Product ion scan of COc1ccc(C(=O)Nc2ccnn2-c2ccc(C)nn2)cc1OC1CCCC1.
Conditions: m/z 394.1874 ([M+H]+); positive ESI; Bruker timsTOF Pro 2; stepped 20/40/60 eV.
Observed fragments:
**+++ (30-100%)** 151.0395 / 219.1024
**++ (5-30%)** 108.0209 / 123.0445
**+ (0-5%)** 77.0388 / 93.0336
